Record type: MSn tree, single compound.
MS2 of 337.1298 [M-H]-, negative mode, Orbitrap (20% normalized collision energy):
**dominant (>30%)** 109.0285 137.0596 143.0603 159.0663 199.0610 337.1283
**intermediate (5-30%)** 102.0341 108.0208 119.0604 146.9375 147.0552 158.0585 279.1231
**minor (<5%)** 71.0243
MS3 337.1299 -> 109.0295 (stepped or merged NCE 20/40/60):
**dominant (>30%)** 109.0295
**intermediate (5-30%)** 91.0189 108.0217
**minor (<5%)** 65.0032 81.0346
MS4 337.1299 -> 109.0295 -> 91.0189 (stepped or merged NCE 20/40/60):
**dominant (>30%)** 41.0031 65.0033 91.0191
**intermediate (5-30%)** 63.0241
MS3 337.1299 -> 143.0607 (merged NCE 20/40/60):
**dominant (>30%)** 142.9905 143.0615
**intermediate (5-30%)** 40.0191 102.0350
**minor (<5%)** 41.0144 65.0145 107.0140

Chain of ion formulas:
C18H17N4O3- -(C12H12N4O)-> C6H5O2- -(H2O)-> C6H3O-
C18H17N4O3- -(C9H10N2O3)-> C9H7N2-
Question: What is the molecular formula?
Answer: C18H18N4O3
Question: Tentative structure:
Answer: CCOc1ccccc1OCC(=O)NN=C1N=C(N)c2ccccc21
